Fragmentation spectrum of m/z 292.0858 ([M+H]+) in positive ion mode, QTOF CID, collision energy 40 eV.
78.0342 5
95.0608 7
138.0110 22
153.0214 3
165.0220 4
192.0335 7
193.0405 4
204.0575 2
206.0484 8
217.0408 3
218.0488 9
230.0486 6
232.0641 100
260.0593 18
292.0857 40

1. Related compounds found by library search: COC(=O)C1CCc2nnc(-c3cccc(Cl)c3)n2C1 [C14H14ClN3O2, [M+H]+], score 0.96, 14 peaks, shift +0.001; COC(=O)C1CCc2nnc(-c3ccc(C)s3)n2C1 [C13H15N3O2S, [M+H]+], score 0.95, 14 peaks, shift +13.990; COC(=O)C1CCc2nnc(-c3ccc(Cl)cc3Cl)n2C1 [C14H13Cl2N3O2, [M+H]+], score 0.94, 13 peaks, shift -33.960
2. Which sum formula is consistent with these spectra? C14H14ClN3O2
3. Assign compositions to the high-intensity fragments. 260.0593 C13H11ClN3O+; 232.0641 C12H11ClN3+; 218.0488 C11H9ClN3+; 206.0484 C10H9ClN3+; 192.0335 C9H7ClN3+
4. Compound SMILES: COC(=O)C1CCc2nnc(-c3ccc(Cl)cc3)n2C1
5. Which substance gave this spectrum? methyl 3-(4-chlorophenyl)-5H,6H,7H,8H-[1,2,4]triazolo[4,3-a]pyridine-6-carboxylate
